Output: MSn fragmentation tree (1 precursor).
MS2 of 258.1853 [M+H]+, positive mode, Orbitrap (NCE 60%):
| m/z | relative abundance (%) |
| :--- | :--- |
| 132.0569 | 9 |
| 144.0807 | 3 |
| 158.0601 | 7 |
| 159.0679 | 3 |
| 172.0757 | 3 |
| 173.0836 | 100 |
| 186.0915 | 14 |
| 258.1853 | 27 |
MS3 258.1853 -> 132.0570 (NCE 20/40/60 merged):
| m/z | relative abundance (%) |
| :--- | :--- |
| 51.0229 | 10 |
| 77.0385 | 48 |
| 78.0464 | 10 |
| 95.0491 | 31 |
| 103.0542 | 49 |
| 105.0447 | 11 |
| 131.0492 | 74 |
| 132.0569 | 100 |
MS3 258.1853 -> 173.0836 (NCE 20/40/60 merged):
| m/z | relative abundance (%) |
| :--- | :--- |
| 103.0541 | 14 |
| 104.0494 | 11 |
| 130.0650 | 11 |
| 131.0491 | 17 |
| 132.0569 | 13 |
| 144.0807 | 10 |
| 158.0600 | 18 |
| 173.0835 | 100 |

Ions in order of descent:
C17H24NO+ -(C6H13)-> C11H11NO+
- What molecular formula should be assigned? C17H23NO
- Compound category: Quinolines and derivatives
- Name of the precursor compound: Schinifoline
- Report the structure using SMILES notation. CCCCCCCc1cc(=O)c2ccccc2n1C
- From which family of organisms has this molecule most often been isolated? Rutaceae
